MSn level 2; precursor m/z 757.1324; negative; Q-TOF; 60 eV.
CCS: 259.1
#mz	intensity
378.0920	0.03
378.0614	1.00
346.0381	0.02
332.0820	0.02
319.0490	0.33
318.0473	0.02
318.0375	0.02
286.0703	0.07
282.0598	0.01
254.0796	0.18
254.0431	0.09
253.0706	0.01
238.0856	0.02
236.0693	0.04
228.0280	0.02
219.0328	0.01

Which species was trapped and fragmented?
[2M-H]-
Formula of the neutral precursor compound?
C15H16F3NO5S
Structural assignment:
COC(=O)C1(NC(=O)c2ccc(C(F)(F)F)cc2)CCS(=O)(=O)CC1
